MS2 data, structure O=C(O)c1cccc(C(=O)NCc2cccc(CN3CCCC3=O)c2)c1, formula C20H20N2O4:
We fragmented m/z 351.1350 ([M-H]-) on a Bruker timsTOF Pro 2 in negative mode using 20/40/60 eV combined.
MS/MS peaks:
**HIGH (30-100%)** 84.0455 [C4H6NO-] 307.1458 [C19H19N2O2-] 351.1357 [C20H19N2O4-]
**LOW (0-5%)** 144.0452 [C9H6NO-] 174.0923 [C11H12NO-] 222.0926 [C15H12NO-] 229.0989 [C13H13N2O2-]
